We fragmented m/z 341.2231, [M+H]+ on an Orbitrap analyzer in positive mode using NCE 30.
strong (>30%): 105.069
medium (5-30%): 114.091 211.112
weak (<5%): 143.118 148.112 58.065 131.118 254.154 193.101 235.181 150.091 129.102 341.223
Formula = C21H28N2O2
Groups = secondary amine; tertiary amine; benzene ring; morpholine
Smiles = c1ccc(OCc2ccc(C)cc2)c(CNCCN2CCOCC2)c1
